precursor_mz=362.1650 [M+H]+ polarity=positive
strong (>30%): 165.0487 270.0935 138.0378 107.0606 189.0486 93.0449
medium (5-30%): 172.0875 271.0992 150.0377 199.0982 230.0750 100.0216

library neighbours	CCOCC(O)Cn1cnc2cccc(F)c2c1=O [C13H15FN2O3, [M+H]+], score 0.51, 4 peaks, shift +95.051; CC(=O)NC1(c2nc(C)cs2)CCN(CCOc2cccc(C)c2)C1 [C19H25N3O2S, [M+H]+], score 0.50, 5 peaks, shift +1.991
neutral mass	361.1572
formula	C17H23N5O2S
fragments	165.0487 C8H9N2S+, 138.0378 C7H8NS+, 107.0606 C6H7N2+
smiles	COCc1nc(C)cc(N2CCC(NC(C)=O)(c3nc(C)cs3)C2)n1
instrument	Bruker timsTOF Pro 2
collision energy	60 eV
ccs	191.0
